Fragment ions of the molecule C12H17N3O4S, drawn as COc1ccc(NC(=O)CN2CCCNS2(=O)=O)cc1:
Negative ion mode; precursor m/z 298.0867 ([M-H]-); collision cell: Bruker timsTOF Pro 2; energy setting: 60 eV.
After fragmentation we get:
[134.025 100]
[107.038 58]
[106.030 35]
[78.035 24]
[79.957 3]
[118.031 3]
[63.963 2]
CCS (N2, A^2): 168.6
